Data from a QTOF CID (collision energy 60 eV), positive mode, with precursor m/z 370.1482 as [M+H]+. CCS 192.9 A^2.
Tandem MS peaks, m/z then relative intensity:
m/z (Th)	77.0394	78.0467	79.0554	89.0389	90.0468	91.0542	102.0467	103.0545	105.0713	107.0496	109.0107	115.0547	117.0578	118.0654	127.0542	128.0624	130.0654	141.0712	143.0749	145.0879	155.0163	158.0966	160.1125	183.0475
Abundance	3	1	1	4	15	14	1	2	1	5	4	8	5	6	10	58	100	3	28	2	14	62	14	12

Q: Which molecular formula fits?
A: C21H23NO3S
Q: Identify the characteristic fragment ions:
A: 91.0542 = benzyl/tropylium
Q: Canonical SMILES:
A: C1CC12CN(C(=O)Cc1cccc(S(=O)(=O)CC)c1)Cc1ccccc12
Q: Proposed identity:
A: 1-{2',3'-dihydro-1'H-spiro[cyclopropane-1,4'-isoquinolin]-2'-yl}-2-[3-(ethanesulfonyl)phenyl]ethan-1-one
